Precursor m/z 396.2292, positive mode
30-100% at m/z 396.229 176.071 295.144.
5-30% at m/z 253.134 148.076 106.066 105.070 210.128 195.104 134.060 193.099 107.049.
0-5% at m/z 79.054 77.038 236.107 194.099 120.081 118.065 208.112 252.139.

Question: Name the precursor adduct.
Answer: [M+H]+
Question: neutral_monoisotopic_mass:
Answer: 395.2209
Question: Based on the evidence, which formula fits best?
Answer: C23H29N3O3
Question: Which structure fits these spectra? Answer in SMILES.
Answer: CC(=O)Nc1cc(C(=O)NCc2cccc(CN3CCOC(C)C3)c2)ccc1C
Question: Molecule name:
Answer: 3-acetamido-4-methyl-N-({3-[(2-methylmorpholin-4-yl)methyl]phenyl}methyl)benzamide
Question: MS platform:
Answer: Bruker timsTOF Pro 2
Question: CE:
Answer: stepped 20/40/60 eV
Question: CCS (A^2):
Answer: 187.5
